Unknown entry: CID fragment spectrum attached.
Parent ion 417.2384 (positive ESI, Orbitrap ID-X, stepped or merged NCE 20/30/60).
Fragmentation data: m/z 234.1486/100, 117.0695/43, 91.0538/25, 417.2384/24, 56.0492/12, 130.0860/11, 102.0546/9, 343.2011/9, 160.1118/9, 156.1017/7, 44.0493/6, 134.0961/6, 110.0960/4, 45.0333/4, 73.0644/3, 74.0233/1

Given [M+H]+, one obtains M = 417.2384 - 1.0073 = 416.2311 Da.
Considering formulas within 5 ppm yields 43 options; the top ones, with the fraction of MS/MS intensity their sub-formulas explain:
C23H32N2O5 0.0 ppm, 100%
C16H32N8O3S -1.6 ppm, 100%
C18H33ClN6O3 +2.1 ppm, 100%
Equal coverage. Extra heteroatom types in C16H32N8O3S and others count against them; C23H32N2O5 stands (0.0 ppm, RDBE 9).
What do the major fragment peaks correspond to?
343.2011 C20H27N2O3+, loss of C3H6O2
234.1486 C14H20NO2+, loss of C9H13NO3
160.1118 C11H14N+, loss of C12H19NO5
156.1017 C8H14NO2+, loss of C15H19NO3
130.0860 C6H12NO2+, loss of C17H21NO3
117.0695 C9H9+, loss of C14H24N2O5
102.0546 C4H8NO2+, loss of C19H25NO3
91.0538 C7H7+, loss of C16H26N2O5; benzyl/tropylium
56.0492 C3H6N+, loss of C20H27NO5
Interpreted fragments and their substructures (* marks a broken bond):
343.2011 *C(CCc1ccccc1)NC(C)C(=O)N1C(C(=O)O)CC2CCCC21
234.1486 *C(C)NC(CCc1ccccc1)C(=O)OCC
160.1118 *C(C)NC(*)CCc1ccccc1
156.1017 *N1C(C(=O)O)CC2CCCC21
The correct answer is Ramipril (Altace), C23H32N2O5, SMILES CCOC(=O)C(CCc1ccccc1)NC(C)C(=O)N1C(C(=O)O)CC2CCCC21.
Superclass/class: Amino acids, peptides, and analogues
